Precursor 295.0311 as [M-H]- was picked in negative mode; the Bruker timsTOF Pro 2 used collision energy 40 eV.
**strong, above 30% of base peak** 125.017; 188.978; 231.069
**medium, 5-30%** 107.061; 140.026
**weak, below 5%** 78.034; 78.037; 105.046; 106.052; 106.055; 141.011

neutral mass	296.0386
precursor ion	C13H12ClN2O2S-
fragments	188.978 C7H6ClO2S-; 125.017 C7H6Cl-; 107.061 C6H7N2-; 106.052 C6H6N2-; 105.046 C6H5N2-; 78.034 C5H4N-
formula	C13H13ClN2O2S
rdbe	8
groups	aniline nitrogen; sulfonamide; benzene ring; pyridine; aryl chloride
smiles	Cc1cc(S(=O)(=O)Nc2ncccc2C)ccc1Cl
